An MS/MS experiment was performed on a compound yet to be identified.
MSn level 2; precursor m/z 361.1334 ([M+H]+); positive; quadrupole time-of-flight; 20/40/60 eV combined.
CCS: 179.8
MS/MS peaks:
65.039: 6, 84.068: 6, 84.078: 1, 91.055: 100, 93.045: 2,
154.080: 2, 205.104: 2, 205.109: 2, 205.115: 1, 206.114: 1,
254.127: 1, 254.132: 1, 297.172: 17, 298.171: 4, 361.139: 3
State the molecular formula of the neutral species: C17H20N4O3S
In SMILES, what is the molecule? C(c1ccccc1)S(=O)(=O)N1CCN(C(=O)c2cnc(C)cn2)CC1
